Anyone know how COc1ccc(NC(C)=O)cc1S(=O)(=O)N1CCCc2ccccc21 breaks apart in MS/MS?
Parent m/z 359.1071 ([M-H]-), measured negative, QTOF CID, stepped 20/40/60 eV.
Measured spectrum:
**over 30%** 162.0561 / 359.1077 / 164.0358 / 120.0455 / 134.0615 / 344.0838
**5 to 30%** 228.0333 / 92.0512 / 149.0117 / 227.0256
**up to 5%** 329.0592 / 122.0246 / 94.0300 / 164.0718
